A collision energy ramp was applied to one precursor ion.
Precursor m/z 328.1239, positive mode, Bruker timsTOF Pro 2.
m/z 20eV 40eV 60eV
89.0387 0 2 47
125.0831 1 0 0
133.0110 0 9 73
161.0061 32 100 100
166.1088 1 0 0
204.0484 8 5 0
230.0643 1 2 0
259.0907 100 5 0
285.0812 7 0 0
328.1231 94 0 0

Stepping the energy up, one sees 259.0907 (C14H15N2OS+) lose its lead to 161.0061 (C9H5OS+).
1. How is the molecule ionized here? [M+H]+
2. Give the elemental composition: C16H17N5OS
3. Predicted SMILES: n1c[nH]nc1CN1CCN(C(=O)c2cc3ccccc3s2)CC1
